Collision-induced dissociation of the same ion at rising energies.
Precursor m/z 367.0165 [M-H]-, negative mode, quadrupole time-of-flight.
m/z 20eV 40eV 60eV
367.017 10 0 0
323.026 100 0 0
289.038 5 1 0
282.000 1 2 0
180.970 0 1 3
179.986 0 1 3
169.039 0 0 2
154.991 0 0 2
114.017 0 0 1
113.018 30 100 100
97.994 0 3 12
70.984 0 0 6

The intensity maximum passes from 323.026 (C14H12ClN2O3S-) at low energy to 113.018 (C4H5N2S-) at high energy.
- What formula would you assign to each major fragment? 323.026 C14H12ClN2O3S-; 113.018 C4H5N2S-
- Determine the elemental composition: C15H13ClN2O5S
- Name: 2-{[2-(8-chloro-2,3-dihydro-1,4-benzodioxin-6-yl)acetamido]methyl}-1,3-thiazole-4-carboxylic acid
- SMILES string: O=C(Cc1cc(Cl)c2c(c1)OCCO2)NCc1nc(C(=O)O)cs1
